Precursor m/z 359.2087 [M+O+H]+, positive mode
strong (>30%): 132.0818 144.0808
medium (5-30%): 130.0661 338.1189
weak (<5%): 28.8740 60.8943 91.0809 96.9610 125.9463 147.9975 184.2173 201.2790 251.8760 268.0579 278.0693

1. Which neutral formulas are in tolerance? C19H26N4O2 (+2.7 ppm), C16H30N4O2S (-7.1 ppm), C16H32F2O3S (+7.3 ppm); 33 CHNOPSFCl formulas within 10 ppm
2. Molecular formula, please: C19H26N4O2
3. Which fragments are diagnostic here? 130.0661 = indolylmethyl (quinolinium)
4. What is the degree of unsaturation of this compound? 9
5. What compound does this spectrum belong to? 2-(3-methyl-1H-indol-1-yl)-N-[3-(4-methylpiperazin-1-yl)-3-oxopropyl]acetamide
6. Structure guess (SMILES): Cc1cn(CC(=O)NCCC(=O)N2CCN(C)CC2)c2ccccc12
7. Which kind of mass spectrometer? Bruker timsTOF Pro 2
8. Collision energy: 20/40/60 eV combined
9. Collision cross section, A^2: 174.5
